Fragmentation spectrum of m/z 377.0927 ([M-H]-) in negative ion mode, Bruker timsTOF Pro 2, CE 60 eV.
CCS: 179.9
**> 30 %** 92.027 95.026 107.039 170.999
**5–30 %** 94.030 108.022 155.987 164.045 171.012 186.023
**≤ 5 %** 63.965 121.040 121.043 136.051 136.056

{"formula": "C16H18N4O5S", "smiles": "COc1ccc(S(=O)(=O)N2CCN(C(=O)c3ccc(=O)[nH]n3)CC2)cc1"}
